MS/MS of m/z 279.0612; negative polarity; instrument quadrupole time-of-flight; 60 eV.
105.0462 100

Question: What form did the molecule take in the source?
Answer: [M-H]-
Question: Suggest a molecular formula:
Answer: C13H13FN2O2S
Question: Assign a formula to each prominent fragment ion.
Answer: 105.0462 C6H5N2-
Question: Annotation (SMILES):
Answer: Cc1ccnc(NS(=O)(=O)Cc2ccc(F)cc2)c1
